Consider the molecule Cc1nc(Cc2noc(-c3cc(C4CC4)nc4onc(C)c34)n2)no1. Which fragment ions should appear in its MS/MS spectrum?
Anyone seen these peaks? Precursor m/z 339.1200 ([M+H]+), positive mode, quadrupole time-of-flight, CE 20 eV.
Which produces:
strong (>30%): 339.121 [C16H15N6O3+]
medium (5-30%): 269.104 268.085 242.093 216.077 187.051
weak (<5%): 266.068 255.088 [C13H11N4O2+] 243.089 [C12H11N4O2+] 228.078 218.093 174.079
Collision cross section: 183.0
